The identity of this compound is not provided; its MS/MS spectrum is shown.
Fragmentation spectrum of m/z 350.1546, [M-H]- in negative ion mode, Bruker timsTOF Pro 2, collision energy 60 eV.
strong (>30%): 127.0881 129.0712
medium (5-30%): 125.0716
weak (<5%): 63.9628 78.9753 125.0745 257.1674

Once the [M-H]- adduct is accounted for, M = 350.1546 + 1.0073 = 351.1619 Da.
Mass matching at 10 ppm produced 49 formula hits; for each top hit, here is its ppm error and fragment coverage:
C17H25N3O3S +0.6 ppm, 100%
C17H23ClFN5 -2.1 ppm, 98%
C11H26N7O2PS +3.5 ppm, 100%
C13H24F2N5O2P -4.8 ppm, 99%
C10H22FN9O2S +5.0 ppm, 100%
Fragments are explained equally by C17H25N3O3S and C11H26N7O2PS; identified formula C17H25N3O3S (+0.6 ppm, RDBE 7).
Proposed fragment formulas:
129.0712 C10H9-, loss of C7H15N3O3S
127.0881 C6H11N2O-, loss of C11H13NO2S
125.0716 C6H9N2O-, loss of C11H15NO2S
Structural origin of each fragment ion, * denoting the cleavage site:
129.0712 *C1CCc2cc(C)ccc21
127.0881 *NC(=O)C1CCN(*)CC1
125.0716 *NC(=O)C1CCN(*)CC1
Identification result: N-(5-methyl-2,3-dihydro-1H-inden-1-yl)-1-(methylsulfamoyl)piperidine-4-carboxamide (C17H25N3O3S) with SMILES CNS(=O)(=O)N1CCC(C(=O)NC2CCc3cc(C)ccc32)CC1.
